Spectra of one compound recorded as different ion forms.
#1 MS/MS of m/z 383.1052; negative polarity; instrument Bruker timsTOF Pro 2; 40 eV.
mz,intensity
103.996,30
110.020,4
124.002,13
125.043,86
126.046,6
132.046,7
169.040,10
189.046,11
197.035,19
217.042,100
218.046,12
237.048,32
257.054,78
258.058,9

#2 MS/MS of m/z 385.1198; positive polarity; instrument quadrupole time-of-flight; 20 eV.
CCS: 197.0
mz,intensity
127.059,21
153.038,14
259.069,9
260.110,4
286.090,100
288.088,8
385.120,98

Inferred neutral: 384.1125 from 383.1052 as [M-H]-; 384.1125 from 385.1198 as [M+H]+
What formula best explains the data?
C18H19F3N2O2S
What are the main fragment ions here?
from the [M-H]- precursor, 257.054 C11H8F3N2O2-, 237.048 C11H7F2N2O2-, 217.042 C11H6FN2O2-, 125.043 C7H9S-, 103.996 C3F2NO-
Compound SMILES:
O=C(Nc1cc(C(=O)NCC(F)(F)F)ccc1C)c1cc(C)c(CC)s1
